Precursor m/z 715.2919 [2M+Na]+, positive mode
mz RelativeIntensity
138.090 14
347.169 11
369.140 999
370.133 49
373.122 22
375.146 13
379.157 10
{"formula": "C16H21F3N2O3", "groups": "alcohol, urea, benzene ring, pyrrolidine, trifluoromethyl", "smiles": "CC(O)C1CCN(C(=O)NCCOc2cccc(C(F)(F)F)c2)C1", "instrument": "Bruker timsTOF Pro 2", "collision_energy": "40 eV", "ccs": "250.6"}
